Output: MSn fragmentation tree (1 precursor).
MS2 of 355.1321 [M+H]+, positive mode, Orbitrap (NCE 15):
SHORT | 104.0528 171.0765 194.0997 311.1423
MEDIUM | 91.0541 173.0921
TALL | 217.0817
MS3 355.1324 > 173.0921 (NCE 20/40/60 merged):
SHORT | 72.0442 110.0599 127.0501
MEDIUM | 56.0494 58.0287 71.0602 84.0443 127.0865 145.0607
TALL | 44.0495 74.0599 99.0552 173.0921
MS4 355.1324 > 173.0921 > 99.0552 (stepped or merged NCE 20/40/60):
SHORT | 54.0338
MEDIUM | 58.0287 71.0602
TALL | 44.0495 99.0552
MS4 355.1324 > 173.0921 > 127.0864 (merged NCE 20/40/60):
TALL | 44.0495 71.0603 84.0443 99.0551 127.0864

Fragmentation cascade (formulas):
C16H23N2O5S+ -(C9H10O2S)-> C7H13N2O3+ -(C3H6O2)-> C4H7N2O+
C16H23N2O5S+ -(C9H10O2S)-> C7H13N2O3+ -(CH2O2)-> C6H11N2O+
Question: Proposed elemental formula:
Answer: C16H22N2O5S
Question: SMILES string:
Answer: CSCCC(NC(=O)OCc1ccccc1)C(=O)NC(C)C(=O)O
